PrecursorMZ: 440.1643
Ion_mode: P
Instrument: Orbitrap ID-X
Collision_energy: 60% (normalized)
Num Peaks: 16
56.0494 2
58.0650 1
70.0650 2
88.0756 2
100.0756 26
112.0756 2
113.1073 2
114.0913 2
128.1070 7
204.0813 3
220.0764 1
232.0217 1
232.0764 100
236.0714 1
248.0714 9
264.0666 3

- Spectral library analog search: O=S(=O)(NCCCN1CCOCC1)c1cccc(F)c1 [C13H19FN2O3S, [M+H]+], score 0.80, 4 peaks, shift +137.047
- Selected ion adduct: [M+H]+
- State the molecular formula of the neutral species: C23H25N3O4S
- Can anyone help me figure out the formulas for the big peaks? 232.0764 C16H10NO+; 204.0813 C15H10N+; 128.1070 C7H14NO+; 100.0756 C5H10NO+
- Identify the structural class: Organoheterocyclic compounds > Isoquinolines and derivatives > Isoquinolones and derivatives
- Proposed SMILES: O=c1[nH]c2c(c3ccccc13)Cc1cc(S(=O)(=O)NCCCN3CCOCC3)ccc1-2
